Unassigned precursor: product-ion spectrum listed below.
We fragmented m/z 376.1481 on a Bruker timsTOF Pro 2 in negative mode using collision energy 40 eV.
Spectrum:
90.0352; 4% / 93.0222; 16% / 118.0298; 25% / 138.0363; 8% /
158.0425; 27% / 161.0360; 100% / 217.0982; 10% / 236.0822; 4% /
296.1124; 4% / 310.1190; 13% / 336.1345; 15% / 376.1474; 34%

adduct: [M-H]-
neutral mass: 377.1551
precursor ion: C19H20F2N3O3-
formula: C19H21F2N3O3
rdbe: 10
groups: amide; benzene ring; pyridine
smiles: CC(C)(C)NC(=O)c1ccccc1NC(=O)c1ccnc(OCC(F)F)c1
